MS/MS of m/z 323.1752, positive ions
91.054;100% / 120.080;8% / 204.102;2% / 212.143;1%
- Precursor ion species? [M+H]+
- Suggest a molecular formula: C20H22N2O2
- What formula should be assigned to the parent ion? C20H23N2O2+
- Structural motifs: amide; lactam; benzene ring
- Structure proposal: Cc1cccc(C)c1NC(=O)C1CC(=O)N(Cc2ccccc2)C1
- Instrument: Orbitrap ID-X
- CE: NCE 30
